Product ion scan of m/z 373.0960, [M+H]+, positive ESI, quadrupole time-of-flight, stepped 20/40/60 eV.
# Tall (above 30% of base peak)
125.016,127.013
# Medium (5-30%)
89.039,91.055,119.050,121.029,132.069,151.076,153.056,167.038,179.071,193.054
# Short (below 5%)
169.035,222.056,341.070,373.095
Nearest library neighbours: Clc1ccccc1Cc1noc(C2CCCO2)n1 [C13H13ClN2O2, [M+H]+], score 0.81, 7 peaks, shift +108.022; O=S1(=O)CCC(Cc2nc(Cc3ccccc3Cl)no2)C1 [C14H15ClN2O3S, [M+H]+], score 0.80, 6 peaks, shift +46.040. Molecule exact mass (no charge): 372.0877. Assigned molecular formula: C19H17ClN2O4. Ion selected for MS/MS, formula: C19H18ClN2O4+. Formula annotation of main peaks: 193.054 C10H10ClN2+, 179.071 C10H11O3+, 167.038 C8H8ClN2+, 153.056 C8H9O3+, 132.069 C8H8N2+, 125.016 C7H6Cl+, 121.029 C7H5O2+, 89.039 C7H5+. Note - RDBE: 12. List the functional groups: ester; methoxy; benzene ring; aryl chloride. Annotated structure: COC(=O)c1ccc(OC(C)c2nc(Cc3ccc(Cl)cc3)no2)cc1.
